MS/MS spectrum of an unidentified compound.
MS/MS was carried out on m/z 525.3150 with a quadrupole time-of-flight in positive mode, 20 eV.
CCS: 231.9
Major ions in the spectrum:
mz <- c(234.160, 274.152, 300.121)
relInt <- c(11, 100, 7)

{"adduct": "[2M+Na]+", "fragments": "274.152 C13H21N3NaO2+, 234.160 C13H20N3O+", "formula": "C13H21N3O2", "smiles": "Cn1cc(C(=O)NCC2(O)CCCCCC2)cn1"}
